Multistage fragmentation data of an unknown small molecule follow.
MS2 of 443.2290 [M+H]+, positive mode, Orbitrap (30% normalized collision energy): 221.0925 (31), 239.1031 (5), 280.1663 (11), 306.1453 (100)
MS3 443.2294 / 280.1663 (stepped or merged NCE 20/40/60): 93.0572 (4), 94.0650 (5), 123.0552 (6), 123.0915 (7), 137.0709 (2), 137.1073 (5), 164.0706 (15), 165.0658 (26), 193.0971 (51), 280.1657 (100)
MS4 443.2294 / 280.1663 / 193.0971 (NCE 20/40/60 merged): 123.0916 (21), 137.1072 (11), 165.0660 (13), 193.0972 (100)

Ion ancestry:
C23H31N4O5+, minus C9H9NO2 gives C14H22N3O3+, minus C4H9NO gives C10H13N2O2+
1. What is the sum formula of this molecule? C23H30N4O5
2. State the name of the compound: N-(4-METHOXY-2-METHYLPHENYL)-4-[5-METHYL-4-(MORPHOLINE-4-CARBONYL)-1,3-OXAZOL-2-YL]PIPERIDINE-1-CARBOXAMIDE
3. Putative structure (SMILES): COc1ccc(NC(=O)N2CCC(c3nc(C(=O)N4CCOCC4)c(C)o3)CC2)c(C)c1
